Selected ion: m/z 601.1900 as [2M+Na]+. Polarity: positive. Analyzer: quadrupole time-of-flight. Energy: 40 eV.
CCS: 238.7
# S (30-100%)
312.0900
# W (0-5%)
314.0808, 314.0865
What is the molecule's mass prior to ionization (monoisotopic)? 289.0997. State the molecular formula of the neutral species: C13H15N5OS.
